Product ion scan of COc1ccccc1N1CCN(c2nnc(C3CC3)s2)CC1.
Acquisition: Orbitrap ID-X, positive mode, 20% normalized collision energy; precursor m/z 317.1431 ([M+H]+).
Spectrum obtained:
m/z (Th),I %
168.059,9
317.143,100
